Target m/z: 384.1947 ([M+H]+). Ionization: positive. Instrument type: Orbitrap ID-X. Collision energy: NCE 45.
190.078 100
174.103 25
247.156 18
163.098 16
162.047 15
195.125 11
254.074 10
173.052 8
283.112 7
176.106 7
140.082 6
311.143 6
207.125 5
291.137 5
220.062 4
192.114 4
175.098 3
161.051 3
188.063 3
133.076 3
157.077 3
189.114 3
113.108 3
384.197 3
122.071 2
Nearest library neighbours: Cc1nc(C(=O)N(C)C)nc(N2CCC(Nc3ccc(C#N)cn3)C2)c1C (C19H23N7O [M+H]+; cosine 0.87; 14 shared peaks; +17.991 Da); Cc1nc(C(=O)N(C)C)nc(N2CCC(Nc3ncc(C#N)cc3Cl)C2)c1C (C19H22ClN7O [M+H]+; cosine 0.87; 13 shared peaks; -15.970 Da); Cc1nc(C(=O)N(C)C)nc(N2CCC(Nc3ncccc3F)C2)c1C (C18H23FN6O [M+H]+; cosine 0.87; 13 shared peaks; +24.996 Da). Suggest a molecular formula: C19H22FN7O. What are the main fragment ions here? 283.112 C14H12FN6+, 247.156 C13H19N4O+, 195.125 C9H15N4O+, 190.078 C10H9FN3+, 174.103 C10H12N3+, 173.052 C10H6FN2+, 163.098 C8H11N4+, 162.047 C8H5FN3+. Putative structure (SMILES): N(c1ncc(C#N)cc1F)C1CCN(c2nc(C(=O)N(C)C)nc(C)c2C)C1.
